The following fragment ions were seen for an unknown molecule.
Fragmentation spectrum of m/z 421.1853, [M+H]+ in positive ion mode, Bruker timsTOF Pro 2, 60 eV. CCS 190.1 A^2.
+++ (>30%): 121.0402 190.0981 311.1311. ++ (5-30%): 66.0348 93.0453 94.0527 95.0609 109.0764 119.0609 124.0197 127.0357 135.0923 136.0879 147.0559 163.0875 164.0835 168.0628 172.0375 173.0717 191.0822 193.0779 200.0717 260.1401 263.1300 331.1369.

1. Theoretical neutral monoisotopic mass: 420.1773
2. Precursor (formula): C21H24F3N4O2+
3. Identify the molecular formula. C21H23F3N4O2
4. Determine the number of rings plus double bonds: 11
5. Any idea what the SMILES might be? CC(C)C(=O)Nc1cc(C(=O)N2CCN(c3ccc(C(F)(F)F)cc3)CC2)ccn1
